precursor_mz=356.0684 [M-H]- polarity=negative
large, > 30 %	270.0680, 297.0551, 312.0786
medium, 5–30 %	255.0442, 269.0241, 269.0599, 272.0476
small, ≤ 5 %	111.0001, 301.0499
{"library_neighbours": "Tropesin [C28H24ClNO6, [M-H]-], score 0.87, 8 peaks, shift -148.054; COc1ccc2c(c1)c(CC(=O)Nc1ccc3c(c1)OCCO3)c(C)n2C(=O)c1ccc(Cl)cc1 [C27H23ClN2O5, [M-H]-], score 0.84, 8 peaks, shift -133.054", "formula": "C19H16ClNO4", "precursor_ion": "C19H15ClNO4-", "fragments": "312.0786 C18H15ClNO2-, 297.0551 C17H12ClNO2-, 270.0680 C16H13ClNO-, 111.0001 C6H4Cl-", "rdbe": "12", "class": "Benzoylindoles", "np_class": "Alkaloids > Tryptophan alkaloids > Carboline alkaloids", "smiles": "COc1ccc2c(c1)c(CC(=O)O)c(C)n2C(=O)c1ccc(Cl)cc1", "name": "indomethacin", "reported_from": "Penicillium purpurogenum, Penicillium chrysogenum", "instrument": "Orbitrap ID-X", "collision_energy": "NCE 20%"}
